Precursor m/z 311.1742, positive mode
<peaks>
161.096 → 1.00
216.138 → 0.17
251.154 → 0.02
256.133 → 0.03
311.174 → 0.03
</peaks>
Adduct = [M+H]+
Formula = C19H22N2O2
Groups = amide; benzene ring; pyridine
Smiles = C1C(Oc2ccncc2)CN1C(=O)c1ccc(C(C)(C)C)cc1
Instrument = Orbitrap ID-X
Collision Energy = 30% (normalized)
